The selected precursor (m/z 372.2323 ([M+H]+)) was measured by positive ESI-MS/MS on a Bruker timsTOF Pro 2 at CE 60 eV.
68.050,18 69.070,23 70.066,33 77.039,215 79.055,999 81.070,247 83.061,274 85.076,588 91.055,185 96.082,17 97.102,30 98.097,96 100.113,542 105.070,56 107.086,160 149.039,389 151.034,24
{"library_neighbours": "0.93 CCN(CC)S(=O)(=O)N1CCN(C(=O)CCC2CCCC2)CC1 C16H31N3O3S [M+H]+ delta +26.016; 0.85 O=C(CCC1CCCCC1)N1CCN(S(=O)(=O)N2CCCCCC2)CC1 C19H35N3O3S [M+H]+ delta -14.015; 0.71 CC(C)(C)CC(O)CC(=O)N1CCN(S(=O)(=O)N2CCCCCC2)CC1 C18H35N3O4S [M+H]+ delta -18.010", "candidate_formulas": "C18H33N3O3S (+2.0 ppm), C14H32F2N5O2P (-3.1 ppm), C20H34ClNO3 (+6.2 ppm), C16H32F3N3OS (+8.6 ppm), C23H33NOS (-8.8 ppm); 38 CHNOPSFCl formulas within 10 ppm", "formula": "C18H33N3O3S", "smiles": "O=C(CCC1CCCC1)N1CCN(S(=O)(=O)N2CCCCCC2)CC1", "name": "1-[4-(azepane-1-sulfonyl)piperazin-1-yl]-3-cyclopentylpropan-1-one"}
